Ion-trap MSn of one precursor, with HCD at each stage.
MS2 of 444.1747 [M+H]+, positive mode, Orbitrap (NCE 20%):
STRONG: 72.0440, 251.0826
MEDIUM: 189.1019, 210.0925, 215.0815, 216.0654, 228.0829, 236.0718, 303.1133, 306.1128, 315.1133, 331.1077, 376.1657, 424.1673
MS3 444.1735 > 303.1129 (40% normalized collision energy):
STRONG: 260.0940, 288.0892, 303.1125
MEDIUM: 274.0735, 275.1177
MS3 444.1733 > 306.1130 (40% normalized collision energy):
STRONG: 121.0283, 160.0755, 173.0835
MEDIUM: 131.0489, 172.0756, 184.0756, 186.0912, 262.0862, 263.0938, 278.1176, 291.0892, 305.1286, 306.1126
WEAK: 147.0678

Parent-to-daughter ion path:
C23H24F2N3O4+ -(C4H9F2NO2)-> C19H15N2O2+
Question: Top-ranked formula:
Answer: C23H23F2N3O4
Question: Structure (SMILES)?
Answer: COc1cccc(C2(c3noc(C(F)(F)c4ccccc4OCC(=O)N(C)C)n3)CC2)c1
